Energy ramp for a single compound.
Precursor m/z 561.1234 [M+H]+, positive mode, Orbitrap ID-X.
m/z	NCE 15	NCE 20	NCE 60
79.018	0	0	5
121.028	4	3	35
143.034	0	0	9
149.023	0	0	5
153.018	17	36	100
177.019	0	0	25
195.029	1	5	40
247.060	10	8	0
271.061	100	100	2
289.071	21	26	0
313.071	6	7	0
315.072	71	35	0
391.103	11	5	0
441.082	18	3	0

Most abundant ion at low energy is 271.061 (C15H11O5+); at high energy it is 153.018 (C7H5O4+).
fragments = 441.082 C22H17O10+; 391.103 C19H19O9+; 315.072 C13H15O9+; 289.071 C15H13O6+; 271.061 C15H11O5+; 247.060 C13H11O5+; 195.029 C9H7O5+; 177.019 C9H5O4+
formula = C26H24O14
class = Organooxygen compounds / Carbohydrates and carbohydrate conjugates
smiles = Oc1cc(C(=O)OC2C(c3c(O)cc(O)c(C(=O)c4ccc(O)cc4)c3O)OC(CO)C(O)C2O)cc(O)c1O
